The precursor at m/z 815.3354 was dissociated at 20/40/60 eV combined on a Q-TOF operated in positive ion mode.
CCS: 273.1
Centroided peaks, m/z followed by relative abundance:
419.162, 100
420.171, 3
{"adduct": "[2M+Na]+", "formula": "C19H28N2O5S"}
